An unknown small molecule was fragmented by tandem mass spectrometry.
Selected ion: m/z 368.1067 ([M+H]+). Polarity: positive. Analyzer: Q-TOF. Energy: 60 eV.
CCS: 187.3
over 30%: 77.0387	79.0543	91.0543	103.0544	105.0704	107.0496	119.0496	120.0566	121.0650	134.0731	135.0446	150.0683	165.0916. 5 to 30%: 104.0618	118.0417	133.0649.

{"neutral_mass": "367.0987", "precursor_ion": "C18H20ClFNO4+", "fragments": "135.0446 C8H7O2+, 121.0650 C8H9O+, 107.0496 C7H7O+", "diagnostic_ions": "121.0650 = methoxybenzyl; 107.0496 = hydroxybenzyl; 91.0543 = benzyl/tropylium; 77.0387 = phenyl", "formula": "C18H19ClFNO4", "rdbe": "9", "groups": "amide, methoxy, benzene ring, aryl fluoride, aryl chloride", "smiles": "COc1ccc(CCNC(=O)COc2ccc(F)c(Cl)c2)cc1OC", "name": "2-(3-chloro-4-fluorophenoxy)-N-[2-(3,4-dimethoxyphenyl)ethyl]acetamide"}
